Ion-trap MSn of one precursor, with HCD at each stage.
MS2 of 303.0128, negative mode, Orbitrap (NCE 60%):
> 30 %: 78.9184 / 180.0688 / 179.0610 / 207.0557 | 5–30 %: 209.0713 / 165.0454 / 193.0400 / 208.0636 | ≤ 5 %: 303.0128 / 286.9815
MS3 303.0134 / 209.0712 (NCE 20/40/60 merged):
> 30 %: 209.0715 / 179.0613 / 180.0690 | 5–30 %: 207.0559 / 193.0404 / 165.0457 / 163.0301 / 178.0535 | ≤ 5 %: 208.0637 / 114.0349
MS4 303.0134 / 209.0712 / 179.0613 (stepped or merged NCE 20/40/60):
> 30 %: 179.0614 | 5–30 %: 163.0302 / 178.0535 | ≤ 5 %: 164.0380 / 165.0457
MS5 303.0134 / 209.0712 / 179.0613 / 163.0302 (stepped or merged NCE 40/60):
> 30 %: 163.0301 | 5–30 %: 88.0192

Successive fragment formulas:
C14H12BrN2O-, minus CH3Br gives C13H9N2O-, minus CH2O gives C12H7N2-, minus CH4 gives C11H3N2-
Adduct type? [M-H]-. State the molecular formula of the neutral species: C14H13BrN2O. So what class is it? Phenylpropanes. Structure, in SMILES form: CC(C)(C)c1cc(C=C(C#N)C#N)cc(Br)c1O.
